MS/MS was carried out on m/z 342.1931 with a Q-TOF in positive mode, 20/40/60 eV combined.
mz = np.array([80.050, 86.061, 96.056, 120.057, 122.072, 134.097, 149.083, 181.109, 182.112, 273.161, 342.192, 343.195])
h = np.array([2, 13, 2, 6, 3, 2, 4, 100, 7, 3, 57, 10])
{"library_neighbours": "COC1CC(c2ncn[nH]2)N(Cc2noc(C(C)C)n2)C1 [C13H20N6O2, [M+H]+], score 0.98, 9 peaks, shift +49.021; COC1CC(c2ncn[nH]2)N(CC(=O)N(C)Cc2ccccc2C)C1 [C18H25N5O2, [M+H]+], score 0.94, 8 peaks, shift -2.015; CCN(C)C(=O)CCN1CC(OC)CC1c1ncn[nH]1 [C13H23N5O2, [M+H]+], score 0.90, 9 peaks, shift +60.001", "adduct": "[M+H]+", "formula": "C18H23N5O2", "groups": "amide, methoxy, tertiary amine, benzene ring, pyrrolidine", "smiles": "COC1CC(c2ncn[nH]2)N(CC(=O)N2CCc3ccccc3C2)C1"}
